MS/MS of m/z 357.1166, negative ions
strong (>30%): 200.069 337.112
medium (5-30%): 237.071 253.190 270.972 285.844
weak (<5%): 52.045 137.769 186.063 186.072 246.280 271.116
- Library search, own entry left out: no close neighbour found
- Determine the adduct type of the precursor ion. [M-H]-
- Give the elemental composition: C18H16F2N4O2
- Precursor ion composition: C18H15F2N4O2-
- MS2 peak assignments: 337.112 C18H14FN4O2-
- Which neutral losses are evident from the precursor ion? FH (hydrogen fluoride) to 337.112
- Please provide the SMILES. Cc1nc(-c2cccc(NC(=O)Cc3ccccc3OC(F)F)c2)n[nH]1
- MS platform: Bruker timsTOF Pro 2
- Collision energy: 20 eV
- CCS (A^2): 204.1
